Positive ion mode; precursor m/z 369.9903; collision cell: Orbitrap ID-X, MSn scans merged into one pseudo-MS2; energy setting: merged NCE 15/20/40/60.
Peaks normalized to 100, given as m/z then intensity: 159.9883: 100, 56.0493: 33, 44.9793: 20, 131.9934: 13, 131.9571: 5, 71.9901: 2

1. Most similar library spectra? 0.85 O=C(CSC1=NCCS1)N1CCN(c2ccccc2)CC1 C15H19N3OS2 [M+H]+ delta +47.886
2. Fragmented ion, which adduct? [M+H]+
3. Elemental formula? C14H12ClN3OS3
4. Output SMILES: O=C(CSC1=NCCS1)Nc1nc(-c2ccc(Cl)cc2)cs1
